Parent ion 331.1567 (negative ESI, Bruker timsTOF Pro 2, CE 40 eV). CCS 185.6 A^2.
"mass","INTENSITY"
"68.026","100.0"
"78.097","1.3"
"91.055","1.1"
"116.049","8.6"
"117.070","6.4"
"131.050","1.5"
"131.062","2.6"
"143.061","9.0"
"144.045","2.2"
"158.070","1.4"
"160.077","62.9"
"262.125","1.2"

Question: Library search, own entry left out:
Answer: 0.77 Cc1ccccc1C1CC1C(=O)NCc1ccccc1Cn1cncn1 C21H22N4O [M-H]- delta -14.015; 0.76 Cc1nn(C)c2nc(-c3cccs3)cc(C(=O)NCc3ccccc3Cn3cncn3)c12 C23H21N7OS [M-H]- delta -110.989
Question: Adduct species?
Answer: [M-H]-
Question: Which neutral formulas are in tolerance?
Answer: C12H22ClFN8 (-0.1 ppm), C14H25ClF4N2 (-0.8 ppm), C20H20N4O (+0.8 ppm), C10H18F2N10O (+2.0 ppm), C16H28O5S (-5.3 ppm); 42 CHNOPSFCl formulas within 10 ppm
Question: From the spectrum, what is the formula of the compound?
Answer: C20H20N4O
Question: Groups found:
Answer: amide, benzene ring
Question: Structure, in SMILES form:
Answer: O=C(NCc1ccccc1Cn1cncn1)C1CC1c1ccccc1
